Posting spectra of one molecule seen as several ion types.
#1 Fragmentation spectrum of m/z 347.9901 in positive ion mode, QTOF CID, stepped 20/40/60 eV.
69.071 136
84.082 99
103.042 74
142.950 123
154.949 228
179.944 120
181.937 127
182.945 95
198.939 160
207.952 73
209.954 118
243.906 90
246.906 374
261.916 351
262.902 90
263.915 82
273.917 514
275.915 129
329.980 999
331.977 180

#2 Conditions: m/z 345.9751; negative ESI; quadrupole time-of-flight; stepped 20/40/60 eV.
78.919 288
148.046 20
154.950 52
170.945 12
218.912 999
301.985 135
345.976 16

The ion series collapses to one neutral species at 346.9828 from 347.9901 as [M+H]+, 346.9824 from 345.9751 as [M-H]-.
What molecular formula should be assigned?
C12H14BrNO4S
Main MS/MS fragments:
from the [M+H]+ precursor, 329.980 C12H13BrNO3S+; 273.917 C8H5BrNO3S+; 261.916 C7H5BrNO3S+; 246.906 C7H4BrO3S+; 154.949 C6H4Br+
Elucidated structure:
C1(C)CCN(S(=O)(=O)c2cc(Br)ccc2C(=O)O)C1
